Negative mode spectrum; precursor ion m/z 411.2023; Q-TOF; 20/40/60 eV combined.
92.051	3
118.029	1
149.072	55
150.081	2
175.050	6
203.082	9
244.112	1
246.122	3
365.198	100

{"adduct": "[M+HCOO]-", "neutral_mass": "366.2056", "candidate_formulas": "C21H26N4O2 (-4.0 ppm), C18H35FO2S2 (-5.9 ppm), C16H26N6O4 (+6.9 ppm), C19H31N2O3P (-8.6 ppm), C20H31ClN2O2 (-9.0 ppm); 41 CHNOPSFCl formulas within 10 ppm", "formula": "C21H26N4O2", "precursor_ion": "C22H27N4O4-", "smiles": "CNC(=O)c1cccc(NC(=O)C(C)N2CCN(C)c3ccccc3C2)c1"}
